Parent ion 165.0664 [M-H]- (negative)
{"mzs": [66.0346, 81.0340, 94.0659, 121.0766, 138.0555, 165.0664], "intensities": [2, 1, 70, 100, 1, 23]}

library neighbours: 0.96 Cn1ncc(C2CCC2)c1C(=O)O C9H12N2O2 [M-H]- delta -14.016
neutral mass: 166.0742
formula: C8H10N2O2
fragments: 121.0766 C7H9N2-
groups: carboxylic acid; pyrazole
smiles: Cn1ncc(C2CC2)c1C(=O)O
name: 4-cyclopropyl-1-methyl-1H-pyrazole-5-carboxylic acid
instrument: Orbitrap ID-X, MSn scans merged into one pseudo-MS2
collision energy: NCE 15/20/40/60 merged
